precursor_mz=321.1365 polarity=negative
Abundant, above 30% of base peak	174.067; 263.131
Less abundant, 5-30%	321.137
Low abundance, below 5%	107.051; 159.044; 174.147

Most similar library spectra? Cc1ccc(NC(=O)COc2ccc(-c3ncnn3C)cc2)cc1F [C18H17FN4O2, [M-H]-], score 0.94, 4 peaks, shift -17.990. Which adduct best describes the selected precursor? [M-H]-. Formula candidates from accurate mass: C15H19FN4O3 (-1.1 ppm), C9H20FN8O2P (+2.1 ppm), C18H18N4O2 (+2.5 ppm), C13H19ClN8 (+5.1 ppm), C15H19F5N2 (-9.5 ppm); 38 CHNOPSFCl formulas within 10 ppm. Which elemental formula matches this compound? C18H18N4O2. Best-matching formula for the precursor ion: C18H17N4O2-. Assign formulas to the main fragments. 263.131 C16H15N4-, 174.067 C9H8N3O-. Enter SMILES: Cc1cccc(NC(=O)COc2ccc(-c3ncnn3C)cc2)c1. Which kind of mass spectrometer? Bruker timsTOF Pro 2. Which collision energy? 20 eV. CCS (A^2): 184.1.
